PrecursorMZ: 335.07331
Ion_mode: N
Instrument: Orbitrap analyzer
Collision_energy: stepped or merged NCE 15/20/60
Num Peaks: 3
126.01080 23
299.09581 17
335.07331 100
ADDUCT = [M+Cl]-
NEUTRAL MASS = 300.1029
PRECURSOR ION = C17H17Cl2N2O-
FRAGMENTS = 299.09581 C17H16ClN2O-
NEUTRAL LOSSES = ClH (hydrogen chloride) to 299.09581
FORMULA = C17H17ClN2O
RDBE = 10
GROUPS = urea; benzene ring; aryl chloride
SMILES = O=C(Nc1ccc(Cl)cc1)NC1CCCc2ccccc21
